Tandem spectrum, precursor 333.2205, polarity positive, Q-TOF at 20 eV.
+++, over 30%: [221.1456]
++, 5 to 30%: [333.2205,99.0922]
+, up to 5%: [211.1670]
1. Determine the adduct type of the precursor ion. [M+H]+
2. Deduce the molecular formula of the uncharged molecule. C17H25FN6
3. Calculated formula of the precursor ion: C17H26FN6+
4. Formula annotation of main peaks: 221.1456 C13H18FN2+, 211.1670 C9H19N6+, 99.0922 C5H11N2+
5. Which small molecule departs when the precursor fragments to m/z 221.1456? C4H8N4
6. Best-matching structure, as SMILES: CC(c1cccc(F)c1)N1CCN(Cc2nnnn2C(C)C)CC1
